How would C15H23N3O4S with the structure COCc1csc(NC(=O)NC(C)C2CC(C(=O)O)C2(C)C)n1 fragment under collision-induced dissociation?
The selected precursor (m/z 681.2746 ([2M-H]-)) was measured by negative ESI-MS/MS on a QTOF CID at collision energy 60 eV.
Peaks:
**+++ [over 30%]** 111.002 143.028 170.119 196.099
**++ [5 to 30%]** 152.109
CCS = 258.4
